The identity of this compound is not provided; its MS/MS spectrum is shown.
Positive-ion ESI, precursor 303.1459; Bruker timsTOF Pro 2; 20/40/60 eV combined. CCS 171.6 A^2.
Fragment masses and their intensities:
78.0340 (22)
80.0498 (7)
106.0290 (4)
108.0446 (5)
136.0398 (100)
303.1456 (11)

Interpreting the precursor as [M+H]+ gives M = 303.1459 - 1.0073, i.e. 302.1386 Da.
Accurate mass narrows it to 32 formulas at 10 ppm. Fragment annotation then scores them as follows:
C12H19FN4O4 -1.4 ppm, 100%
C15H18N4O3 +2.4 ppm, 100%
C13H23N2O4P -3.0 ppm, 100%
Parsimony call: C15H18N4O3 (+2.4 ppm, RDBE 9) beats C12H19FN4O4, which covers the fragments equally but needs more heteroatom kinds.
Candidate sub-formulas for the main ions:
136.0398 C7H6NO2+, loss of C8H13N3O
108.0446 C6H6NO+, loss of C9H13N3O2
106.0290 C6H4NO+, loss of C9H15N3O2
80.0498 C5H6N+, loss of C10H13N3O3
78.0340 C5H4N+, loss of C10H15N3O3
Record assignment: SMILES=COc1ncccc1C(=O)N1CCC(c2nc(C)no2)CC1; formula=C15H18N4O3
